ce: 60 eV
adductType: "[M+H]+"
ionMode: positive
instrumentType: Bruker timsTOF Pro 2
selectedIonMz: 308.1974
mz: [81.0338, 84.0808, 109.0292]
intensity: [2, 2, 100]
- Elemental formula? C16H25N3O3
- Which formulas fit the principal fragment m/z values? 109.0292 C6H5O2+
- What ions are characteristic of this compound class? 84.0808 = tetrahydropyridinium (piperidine type)
- Structure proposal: Cc1occc1C(=O)NC1CCN(C(=O)NCC(C)C)CC1
